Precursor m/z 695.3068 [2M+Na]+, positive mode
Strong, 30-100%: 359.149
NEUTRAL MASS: 336.1586
FORMULA: C19H20N4O2
FRAGMENTS: 359.149 C19H20N4NaO2+
INSTRUMENT: Bruker timsTOF Pro 2
COLLISION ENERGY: 20 eV
CCS: 253.8
